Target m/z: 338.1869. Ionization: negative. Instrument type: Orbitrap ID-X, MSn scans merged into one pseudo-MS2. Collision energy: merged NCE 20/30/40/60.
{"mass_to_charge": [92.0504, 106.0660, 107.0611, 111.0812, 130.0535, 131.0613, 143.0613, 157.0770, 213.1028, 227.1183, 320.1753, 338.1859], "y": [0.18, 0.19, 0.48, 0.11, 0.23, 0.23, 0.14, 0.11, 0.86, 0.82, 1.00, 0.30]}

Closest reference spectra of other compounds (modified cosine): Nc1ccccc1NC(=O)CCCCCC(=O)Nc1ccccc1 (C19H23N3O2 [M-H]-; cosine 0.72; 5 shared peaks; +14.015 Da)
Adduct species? [M-H]-
Which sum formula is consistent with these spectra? C20H25N3O2
